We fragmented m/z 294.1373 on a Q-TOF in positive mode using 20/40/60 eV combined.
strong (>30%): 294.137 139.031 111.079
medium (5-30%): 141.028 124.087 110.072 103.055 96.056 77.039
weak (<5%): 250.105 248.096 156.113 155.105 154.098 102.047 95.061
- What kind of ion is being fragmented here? [M+H]+
- Which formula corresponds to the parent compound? C15H20ClN3O
- Structure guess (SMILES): Cc1ccc(CNc2c(C)c(C)nn2CCO)cc1Cl
- Name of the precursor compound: 2-(5-{[(3-chloro-4-methylphenyl)methyl]amino}-3,4-dimethyl-1H-pyrazol-1-yl)ethan-1-ol
